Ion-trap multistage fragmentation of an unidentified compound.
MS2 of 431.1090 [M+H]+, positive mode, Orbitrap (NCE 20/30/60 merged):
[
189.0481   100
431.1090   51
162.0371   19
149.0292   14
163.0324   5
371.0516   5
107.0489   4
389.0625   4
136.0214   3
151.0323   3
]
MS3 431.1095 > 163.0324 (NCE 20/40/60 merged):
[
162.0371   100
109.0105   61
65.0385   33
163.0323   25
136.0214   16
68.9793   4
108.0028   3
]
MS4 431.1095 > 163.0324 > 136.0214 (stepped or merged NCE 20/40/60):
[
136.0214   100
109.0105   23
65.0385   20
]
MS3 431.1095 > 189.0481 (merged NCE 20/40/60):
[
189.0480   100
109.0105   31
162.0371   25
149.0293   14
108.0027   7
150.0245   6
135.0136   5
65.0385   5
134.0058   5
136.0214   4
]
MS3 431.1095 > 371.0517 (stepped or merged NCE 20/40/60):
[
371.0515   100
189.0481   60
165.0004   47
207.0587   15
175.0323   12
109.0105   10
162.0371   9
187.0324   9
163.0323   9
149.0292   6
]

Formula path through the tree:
C21H23N2O4S2+ -(C13H16O4S)-> C8H7N2S+ -(CHN)-> C7H6NS+
C21H23N2O4S2+ -(C11H14O4S)-> C10H9N2S+
C21H23N2O4S2+ -(C3H8O)-> C18H15N2O3S2+
1. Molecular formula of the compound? C21H22N2O4S2
2. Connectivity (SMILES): c1(S(=O)(=O)C(C)C)ccc(CC(=O)OC2CN(c3nc4ccccc4s3)C2)cc1
